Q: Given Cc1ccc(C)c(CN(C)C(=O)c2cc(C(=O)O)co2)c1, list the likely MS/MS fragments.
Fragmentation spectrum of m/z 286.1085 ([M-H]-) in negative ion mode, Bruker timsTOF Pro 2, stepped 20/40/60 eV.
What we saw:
over 30%: 242.119
5 to 30%: 199.101, 227.095
up to 5%: 105.071, 146.097, 157.103, 202.088, 214.124
